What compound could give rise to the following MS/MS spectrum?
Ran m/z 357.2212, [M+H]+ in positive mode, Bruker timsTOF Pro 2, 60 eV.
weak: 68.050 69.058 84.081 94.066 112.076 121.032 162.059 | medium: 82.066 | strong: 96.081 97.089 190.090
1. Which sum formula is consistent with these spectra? C18H32N2O3S
2. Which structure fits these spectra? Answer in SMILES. C(CN1CCCC1C(=O)N1CCCC1C1CCCC1)S(=O)(=O)CC
